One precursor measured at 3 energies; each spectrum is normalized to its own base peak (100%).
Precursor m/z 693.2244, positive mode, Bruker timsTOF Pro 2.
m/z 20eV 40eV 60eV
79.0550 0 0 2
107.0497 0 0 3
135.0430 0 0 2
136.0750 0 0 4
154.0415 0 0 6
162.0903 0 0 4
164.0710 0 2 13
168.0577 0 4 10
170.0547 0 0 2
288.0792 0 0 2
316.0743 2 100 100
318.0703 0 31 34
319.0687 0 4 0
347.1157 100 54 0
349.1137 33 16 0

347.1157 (C18H20ClN2O3+) dominates at low energy and 316.0743 (C17H15ClNO3+) at high energy.
1. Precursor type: [2M+H]+
2. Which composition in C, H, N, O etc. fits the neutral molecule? C18H19ClN2O3
3. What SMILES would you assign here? CCN(C(=O)COc1cccc(C(=O)NC)c1)c1ccccc1Cl
4. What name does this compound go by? 3-{[(2-chlorophenyl)(ethyl)carbamoyl]methoxy}-N-methylbenzamide
